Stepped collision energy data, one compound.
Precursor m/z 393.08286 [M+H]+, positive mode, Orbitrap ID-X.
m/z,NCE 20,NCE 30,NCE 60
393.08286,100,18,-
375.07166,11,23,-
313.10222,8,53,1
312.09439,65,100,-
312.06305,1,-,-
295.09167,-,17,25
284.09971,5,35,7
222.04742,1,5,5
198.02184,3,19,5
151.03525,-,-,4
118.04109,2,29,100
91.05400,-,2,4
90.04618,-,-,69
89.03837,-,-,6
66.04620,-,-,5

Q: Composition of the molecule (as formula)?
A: C17H14F2N4O3S
Q: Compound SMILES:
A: NS(=O)(=O)Cc1ccc(C(=O)Nc2cc(-c3cc(F)cc(F)c3)[nH]n2)cc1
